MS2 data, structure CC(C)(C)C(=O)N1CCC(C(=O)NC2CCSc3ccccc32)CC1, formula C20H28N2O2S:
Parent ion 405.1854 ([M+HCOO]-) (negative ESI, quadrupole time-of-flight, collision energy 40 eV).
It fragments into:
- Strong, over 30%: 331.149 [C18H23N2O2S-]; 136.022 [C7H6NS-]
- Medium, 5 to 30%: 359.177 [C20H27N2O2S-]; 164.052; 242.055
- Weak, up to 5%: 164.056; 360.191 [C20H28N2O2S-]; 359.195
